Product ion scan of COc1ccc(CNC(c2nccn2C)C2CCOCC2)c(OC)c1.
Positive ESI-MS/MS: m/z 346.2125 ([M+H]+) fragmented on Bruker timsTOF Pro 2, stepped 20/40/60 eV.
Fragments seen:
abundant (30-100%): [121.0657 [C8H9O+] 151.0764 [C9H11O2+]]
less abundant (5-30%): [91.0553 [C7H7+] 179.1188 [C10H15N2O+]]
low abundance (0-5%): [77.0399 [C6H5+] 149.1080 [C9H13N2+]]
